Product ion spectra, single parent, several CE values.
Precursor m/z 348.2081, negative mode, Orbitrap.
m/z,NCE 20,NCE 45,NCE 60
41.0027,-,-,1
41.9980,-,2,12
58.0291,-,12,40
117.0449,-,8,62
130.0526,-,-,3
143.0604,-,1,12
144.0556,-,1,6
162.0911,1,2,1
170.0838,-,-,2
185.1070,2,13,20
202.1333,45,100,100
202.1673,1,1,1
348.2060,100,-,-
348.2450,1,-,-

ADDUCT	[M-H]-
FORMULA	C22H27N3O
SMILES	CC(C)CC(NC(=O)CCCc1ccccc1)c1nc2ccccc2[nH]1
